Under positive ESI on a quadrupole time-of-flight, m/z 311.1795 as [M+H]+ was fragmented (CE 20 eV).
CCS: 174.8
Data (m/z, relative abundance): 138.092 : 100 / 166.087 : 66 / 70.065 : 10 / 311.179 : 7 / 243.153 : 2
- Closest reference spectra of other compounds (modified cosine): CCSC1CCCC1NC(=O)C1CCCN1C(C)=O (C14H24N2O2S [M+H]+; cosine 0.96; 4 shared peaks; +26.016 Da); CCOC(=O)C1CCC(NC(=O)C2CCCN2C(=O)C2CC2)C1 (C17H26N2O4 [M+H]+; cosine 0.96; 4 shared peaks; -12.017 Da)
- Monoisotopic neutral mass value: 310.1715
- Suggest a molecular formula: C16H26N2O2S
- Precursor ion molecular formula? C16H27N2O2S+
- Predicted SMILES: C1CCN(C(=O)C2CC2)C1C(=O)NC1CCCC1SCC
- What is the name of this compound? 1-cyclopropanecarbonyl-N-[2-(ethylsulfanyl)cyclopentyl]pyrrolidine-2-carboxamide
